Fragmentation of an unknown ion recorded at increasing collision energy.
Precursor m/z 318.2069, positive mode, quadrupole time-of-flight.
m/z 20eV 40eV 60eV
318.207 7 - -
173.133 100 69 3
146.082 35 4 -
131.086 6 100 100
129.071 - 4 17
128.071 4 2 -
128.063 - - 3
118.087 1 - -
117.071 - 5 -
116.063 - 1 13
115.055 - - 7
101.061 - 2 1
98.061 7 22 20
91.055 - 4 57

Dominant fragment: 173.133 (C13H17+) at low energy, 131.086 (C10H11+) at high energy.
What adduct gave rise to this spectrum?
[M+H]+
What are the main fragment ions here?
173.133 C13H17+; 146.082 C6H12NO3+; 131.086 C10H11+; 129.071 C10H9+; 116.063 C9H8+; 98.061 C5H8NO+; 91.055 C7H7+
Molecular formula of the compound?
C19H27NO3
Structural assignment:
CC(C)c1ccc2c(c1)C(NC(=O)C1(O)CCOCC1)CCC2
